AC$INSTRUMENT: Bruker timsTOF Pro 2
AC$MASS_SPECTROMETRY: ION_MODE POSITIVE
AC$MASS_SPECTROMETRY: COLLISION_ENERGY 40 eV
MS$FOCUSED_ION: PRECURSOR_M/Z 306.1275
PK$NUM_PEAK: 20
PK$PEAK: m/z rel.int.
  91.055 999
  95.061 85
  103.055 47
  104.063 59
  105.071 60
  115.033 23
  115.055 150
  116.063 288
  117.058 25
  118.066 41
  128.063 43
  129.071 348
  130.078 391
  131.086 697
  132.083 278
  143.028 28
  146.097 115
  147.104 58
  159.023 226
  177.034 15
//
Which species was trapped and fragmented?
[M+H]+
Calculate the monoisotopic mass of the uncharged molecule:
305.1198
Formula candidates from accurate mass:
C15H16F5N (-0.2 ppm), C15H19N3O2S (+1.4 ppm), C12H17F6NO (-4.0 ppm), C10H20ClN7S (+4.2 ppm), C12H18ClF2N5 (-5.4 ppm); 39 CHNOPSFCl formulas within 10 ppm
What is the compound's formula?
C15H19N3O2S
Which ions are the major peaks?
131.086 C10H11+, 130.078 C10H10+, 129.071 C10H9+, 116.063 C9H8+, 91.055 C7H7+
Motif-indicating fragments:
91.055 = benzyl/tropylium
Elucidated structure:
CCn1cnc(S(=O)(=O)N2CCc3ccccc3C2C)c1
Q: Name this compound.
2-[(1-ethyl-1H-imidazol-4-yl)sulfonyl]-1-methyl-1,2,3,4-tetrahydroisoquinoline
